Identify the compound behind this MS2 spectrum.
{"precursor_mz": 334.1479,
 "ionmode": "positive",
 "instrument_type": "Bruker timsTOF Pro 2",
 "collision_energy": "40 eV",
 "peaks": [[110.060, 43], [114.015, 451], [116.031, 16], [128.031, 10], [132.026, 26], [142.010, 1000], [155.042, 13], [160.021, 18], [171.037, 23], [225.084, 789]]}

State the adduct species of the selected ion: [M+H]+. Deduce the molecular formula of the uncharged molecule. C16H17F2N5O. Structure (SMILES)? O=C(c1ncc(F)cc1F)N1CCCC1Cn1cc(C2CC2)nn1.
